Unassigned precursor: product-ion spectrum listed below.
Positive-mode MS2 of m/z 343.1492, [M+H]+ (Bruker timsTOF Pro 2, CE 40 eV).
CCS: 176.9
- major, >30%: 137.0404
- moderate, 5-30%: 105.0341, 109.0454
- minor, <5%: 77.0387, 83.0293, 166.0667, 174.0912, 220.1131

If [M+H]+ is correct, the neutral compound is 343.1492 - 1.0073 = 342.1419 Da.
Of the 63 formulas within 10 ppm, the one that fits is C16H23FN2O3S (+1.7 ppm, RDBE 6).
The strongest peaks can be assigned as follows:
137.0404 C8H6FO+, loss of C8H18N2O2S
109.0454 C7H6F+, loss of C9H18N2O3S; fluorobenzyl
Possible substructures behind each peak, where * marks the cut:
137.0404 *C(=O)c1cc(C)ccc1F
109.0454 *c1cc(C)ccc1F
These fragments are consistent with N-ethyl-N-[1-(2-fluoro-5-methylbenzoyl)piperidin-4-yl]methanesulfonamide, C16H23FN2O3S (CCN(C1CCN(C(=O)c2cc(C)ccc2F)CC1)S(C)(=O)=O).
